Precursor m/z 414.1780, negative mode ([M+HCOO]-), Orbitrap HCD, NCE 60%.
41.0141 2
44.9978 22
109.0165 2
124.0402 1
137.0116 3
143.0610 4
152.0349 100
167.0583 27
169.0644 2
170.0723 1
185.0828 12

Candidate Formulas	C15H28FNO8 (-0.3 ppm), C19H31NO2S2 (+0.5 ppm), C19H23N5O3 (-0.8 ppm), C11H25ClFN9O2 (-1.6 ppm), C16H29F2NO4S (+3.4 ppm); 24 CHNOPSFCl formulas within 5 ppm
Formula	C19H23N5O3
Class	Benzodiazines
Name	trimetrexate
Smiles	n1c(N)nc(N)c2c(C)c(CNc3cc(OC)c(OC)c(OC)c3)ccc12
